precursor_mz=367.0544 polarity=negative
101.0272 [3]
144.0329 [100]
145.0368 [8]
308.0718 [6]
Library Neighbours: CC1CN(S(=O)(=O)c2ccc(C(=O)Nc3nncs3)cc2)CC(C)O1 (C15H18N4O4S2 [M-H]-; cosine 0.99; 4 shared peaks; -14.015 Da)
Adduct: [M-H]-
Neutral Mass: 368.0613
Formula: C14H16N4O4S2
Fragments: 101.0272 C7H3N-
Name: 4-{[(oxolan-2-yl)methyl]sulfamoyl}-N-(1,3,4-thiadiazol-2-yl)benzamide
Smiles: O=C(Nc1nncs1)c1ccc(S(=O)(=O)NCC2CCCO2)cc1
Instrument: Bruker timsTOF Pro 2
Collision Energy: 60 eV
Ccs: 186.9
